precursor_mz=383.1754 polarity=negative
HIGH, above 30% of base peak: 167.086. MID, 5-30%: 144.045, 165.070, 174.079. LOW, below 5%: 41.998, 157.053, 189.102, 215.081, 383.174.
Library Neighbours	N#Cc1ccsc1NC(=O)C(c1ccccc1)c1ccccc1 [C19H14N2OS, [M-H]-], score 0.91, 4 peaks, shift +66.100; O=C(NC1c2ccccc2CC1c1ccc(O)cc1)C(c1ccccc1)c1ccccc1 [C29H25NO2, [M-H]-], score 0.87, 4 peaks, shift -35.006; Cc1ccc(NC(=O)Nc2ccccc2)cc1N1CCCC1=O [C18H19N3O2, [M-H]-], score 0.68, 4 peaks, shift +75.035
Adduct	[M-H]-
Formula	C25H24N2O2
Precursor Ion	C25H23N2O2-
Fragments	174.079 C10H10N2O-; 167.086 C13H11-; 165.070 C13H9-; 144.045 C9H6NO-; 41.998 CNO-
Diagnostic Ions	41.998 = cyanate
Name	N-[2-(5-methoxy-1H-indol-3-yl)ethyl]-2,2-diphenylacetamide
Smiles	C(CNC(=O)C(c1ccccc1)c1ccccc1)c1c[nH]c2ccc(OC)cc12
Instrument	Orbitrap ID-X, MSn scans merged into one pseudo-MS2
Collision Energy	merged NCE 20/30/40/60
